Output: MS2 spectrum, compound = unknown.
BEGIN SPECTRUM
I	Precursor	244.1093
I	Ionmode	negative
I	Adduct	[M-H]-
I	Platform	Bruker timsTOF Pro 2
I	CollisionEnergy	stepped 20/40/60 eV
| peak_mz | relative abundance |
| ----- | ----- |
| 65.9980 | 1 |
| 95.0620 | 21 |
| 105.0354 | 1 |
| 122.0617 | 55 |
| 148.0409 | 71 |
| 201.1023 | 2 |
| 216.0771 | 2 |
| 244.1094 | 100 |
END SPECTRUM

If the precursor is [M-H]-, then M = 244.1093 + 1.0073 = 245.1166 Da.
Formula: C13H15N3O2, +0.6 ppm, RDBE 8 (one of 10 candidates at 10 ppm).
The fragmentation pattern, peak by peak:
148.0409 C8H6NO2-, loss of C5H8N2
122.0617 C7H8NO-, loss of C6H6N2O
95.0620 C5H7N2-, loss of C8H7NO2
Product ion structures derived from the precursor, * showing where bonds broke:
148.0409 *C(=O)Nc1ccc(C)c(O)c1
122.0617 *Nc1ccc(C)c(O)c1
95.0620 *c1cnn(CC)c1
It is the C13H15N3O2 compound drawn as CCn1cc(C(=O)Nc2ccc(C)c(O)c2)cn1.
